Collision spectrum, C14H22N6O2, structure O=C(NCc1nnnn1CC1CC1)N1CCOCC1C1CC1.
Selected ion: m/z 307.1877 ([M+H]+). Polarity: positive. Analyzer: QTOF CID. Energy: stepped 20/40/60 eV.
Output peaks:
307.188: 0.28
223.130: 0.39
183.114: 0.12
180.088: 0.47
154.109: 0.19
154.086: 0.09
128.108: 1.00
124.076: 0.32
112.064: 0.17
99.056: 0.54
86.061: 0.10
72.045: 0.09
CCS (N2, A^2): 175.5
